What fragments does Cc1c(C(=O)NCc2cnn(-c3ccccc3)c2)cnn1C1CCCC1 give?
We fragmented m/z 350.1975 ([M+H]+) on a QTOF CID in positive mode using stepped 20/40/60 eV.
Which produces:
77.0383 (8) [C6H5+] 103.0546 (5) 104.0501 (4) [C7H6N+] 109.0400 (41) [C5H5N2O+]
117.0577 (7) [C8H7N+] 128.0500 (15) [C9H6N+] 130.0655 (16) [C9H8N+] 142.0528 (7) [C9H6N2+]
145.0767 (15) [C9H9N2+] 156.0679 (4) [C10H8N2+] 157.0767 (100) [C10H9N2+] 177.1035 (5) [C10H13N2O+]
282.1351 (19) [C15H16N5O+] 350.1984 (65) [C20H24N5O+]
